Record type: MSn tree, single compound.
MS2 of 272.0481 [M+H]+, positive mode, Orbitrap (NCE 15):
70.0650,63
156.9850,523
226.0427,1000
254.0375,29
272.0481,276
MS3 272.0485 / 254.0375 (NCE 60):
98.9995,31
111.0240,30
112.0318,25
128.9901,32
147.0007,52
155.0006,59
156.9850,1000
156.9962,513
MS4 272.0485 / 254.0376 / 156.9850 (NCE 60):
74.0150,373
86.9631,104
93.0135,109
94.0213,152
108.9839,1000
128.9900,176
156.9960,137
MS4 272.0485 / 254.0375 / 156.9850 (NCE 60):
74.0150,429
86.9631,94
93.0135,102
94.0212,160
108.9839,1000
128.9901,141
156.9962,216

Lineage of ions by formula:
C12H12ClFNO3+, minus H2O gives C12H10ClFNO2+, minus C5H7NO gives C7H3ClFO+
C12H12ClFNO3+, minus H2O gives C12H10ClFNO2+, minus C5H7NO gives C7H3ClFO+
1. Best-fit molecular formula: C12H11ClFNO3
2. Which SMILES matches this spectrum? O=C(O)C1CCCN1C(=O)c1cccc(F)c1Cl
